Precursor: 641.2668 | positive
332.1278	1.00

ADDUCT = [2M+Na]+
NEUTRAL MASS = 309.1376
FORMULA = C16H20FNO4
RDBE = 7
INSTRUMENT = Bruker timsTOF Pro 2
COLLISION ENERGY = 20 eV
CCS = 235.3
